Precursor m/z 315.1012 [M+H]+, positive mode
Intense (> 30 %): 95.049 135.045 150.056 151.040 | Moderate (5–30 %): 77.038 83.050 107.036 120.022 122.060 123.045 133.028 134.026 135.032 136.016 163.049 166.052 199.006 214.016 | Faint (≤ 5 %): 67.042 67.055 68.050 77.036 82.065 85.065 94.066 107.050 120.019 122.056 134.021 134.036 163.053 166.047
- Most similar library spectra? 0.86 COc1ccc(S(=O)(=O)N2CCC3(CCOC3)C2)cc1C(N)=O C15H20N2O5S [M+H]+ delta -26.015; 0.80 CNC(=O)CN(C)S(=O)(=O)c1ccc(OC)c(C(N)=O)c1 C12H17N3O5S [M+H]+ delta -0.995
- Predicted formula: C13H18N2O5S
- Precursor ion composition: C13H19N2O5S+
- Structure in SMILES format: COc1ccc(S(=O)(=O)NCC2CCOC2)cc1C(N)=O
- Which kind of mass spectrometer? Bruker timsTOF Pro 2
- Collision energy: 40 eV
- Collision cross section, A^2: 165.9
